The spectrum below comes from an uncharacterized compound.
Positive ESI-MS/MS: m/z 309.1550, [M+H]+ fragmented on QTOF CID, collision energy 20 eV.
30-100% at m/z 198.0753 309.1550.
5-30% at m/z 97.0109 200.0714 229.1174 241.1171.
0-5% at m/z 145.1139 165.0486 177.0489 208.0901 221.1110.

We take [M+H]+, so the intact neutral weighs 309.1550 - 1.0073 = 308.1477 Da.
Mass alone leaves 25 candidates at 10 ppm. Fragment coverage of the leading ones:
C9H21ClN8O2 +0.4 ppm, 73%
C14H28O3S2 -0.9 ppm, 66%
C12H22F2N4OS -1.7 ppm, 89%
C15H21FN4S +2.0 ppm, 95%
The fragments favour C15H21FN4S (+2.0 ppm; RDBE 7).
Given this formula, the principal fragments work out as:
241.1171 C12H18FN2S+, loss of C3H4N2
229.1174 C11H18FN2S+, loss of C4H4N2
198.0753 C10H13FNS+, loss of C5H9N3
97.0109 C5H5S+, loss of C10H17FN4
Observed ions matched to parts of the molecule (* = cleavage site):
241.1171 *CN(C)CC1CC(F)CN1Cc1cccs1
229.1174 *N(C)CC1CC(F)CN1Cc1cccs1
198.0753 *CC1CC(F)CN1Cc1cccs1
97.0109 *Cc1cccs1
The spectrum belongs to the C15H21FN4S compound CN(Cc1ncc[nH]1)CC1CC(F)CN1Cc1cccs1.
